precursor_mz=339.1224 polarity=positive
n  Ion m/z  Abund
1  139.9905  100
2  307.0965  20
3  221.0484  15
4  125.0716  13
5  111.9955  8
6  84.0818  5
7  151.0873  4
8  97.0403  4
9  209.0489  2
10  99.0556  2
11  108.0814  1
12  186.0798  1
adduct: [M+H]+
neutral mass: 338.1146
formula: C15H19ClN4O3
neutral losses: CH4O (methanol) to 307.0965
groups: amide; methoxy; urea; pyridine; piperidine; aryl chloride
smiles: COCCN1C(=O)NC2CN(C(=O)c3ccncc3Cl)CCC21
name: (3aR,7aS)-5-(3-chloropyridine-4-carbonyl)-1-(2-methoxyethyl)-octahydro-1H-imidazo[4,5-c]pyridin-2-one
instrument: Bruker timsTOF Pro 2
collision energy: 40 eV
ccs: 170.9
